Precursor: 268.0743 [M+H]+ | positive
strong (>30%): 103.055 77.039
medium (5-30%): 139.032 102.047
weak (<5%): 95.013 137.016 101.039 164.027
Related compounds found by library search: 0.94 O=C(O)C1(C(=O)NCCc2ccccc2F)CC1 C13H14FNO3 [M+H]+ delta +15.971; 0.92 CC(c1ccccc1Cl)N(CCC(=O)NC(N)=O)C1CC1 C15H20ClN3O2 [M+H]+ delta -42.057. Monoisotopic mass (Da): 267.0662. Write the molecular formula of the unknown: C13H14ClNO3. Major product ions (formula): 139.032 C8H8Cl+; 103.055 C8H7+; 77.039 C6H5+. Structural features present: carboxylic acid; amide; benzene ring; aryl chloride. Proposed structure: O=C(O)C1(C(=O)NCCc2ccccc2Cl)CC1. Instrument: Bruker timsTOF Pro 2. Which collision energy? 60 eV. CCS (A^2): 156.1.
